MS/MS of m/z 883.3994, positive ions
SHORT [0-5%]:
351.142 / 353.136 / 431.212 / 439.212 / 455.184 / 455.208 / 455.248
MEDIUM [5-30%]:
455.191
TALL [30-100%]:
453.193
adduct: [2M+Na]+
formula: C22H30N4O3S
precursor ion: C44H60N8NaO6S2+
fragments: 453.193 C22H30N4NaO3S+
smiles: CCCCS(=O)(=O)N1CCC(C(=O)Nc2c3c(nn2-c2ccccc2)CCC3)CC1
name: 1-(butane-1-sulfonyl)-N-{2-phenyl-2H,4H,5H,6H-cyclopenta[c]pyrazol-3-yl}piperidine-4-carboxamide
instrument: Bruker timsTOF Pro 2
collision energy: 40 eV
ccs: 284.8
